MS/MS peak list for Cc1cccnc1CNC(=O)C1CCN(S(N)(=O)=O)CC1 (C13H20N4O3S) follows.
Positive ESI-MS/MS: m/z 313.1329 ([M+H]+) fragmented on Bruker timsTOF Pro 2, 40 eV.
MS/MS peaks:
77.039 / 4 <C6H5+>; 79.055 / 6 <C6H7+>; 82.066 / 7 <C5H8N+>; 84.081 / 31 <C5H10N+>; 106.066 / 100 <C7H8N+>;
109.007 / 8; 112.076 / 14 <C6H10NO+>; 123.092 / 79 <C7H11N2+>; 146.028 / 3 <C5H8NO2S+>; 163.054 / 33;
216.150 / 9 <C13H18N3+>; 234.160 / 2 <C13H20N3O+>
